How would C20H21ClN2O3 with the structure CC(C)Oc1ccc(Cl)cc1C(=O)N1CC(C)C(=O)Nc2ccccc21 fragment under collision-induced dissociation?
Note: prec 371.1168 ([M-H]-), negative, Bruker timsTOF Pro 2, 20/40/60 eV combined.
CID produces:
ProductMz:
117.0451 126.9953 132.0328 133.0402 157.0770 175.0873 201.0666 243.0333 244.0167 315.0920 329.0710 371.1168
rel. int.:
0.028 0.146 0.029 0.109 0.291 0.226 0.052 0.165 0.058 0.033 0.883 1.000
ion:
[C7H5N2-] [C6H4ClO-] [C7H4N2O-] [C7H5N2O-] [C10H9N2-] [C10H11N2O-] [C11H9N2O2-] [C13H8ClN2O-] [C13H7ClNO2-] [C17H16ClN2O2-] [C17H14ClN2O3-] [C20H20ClN2O3-]
Ion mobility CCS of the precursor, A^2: 182.6
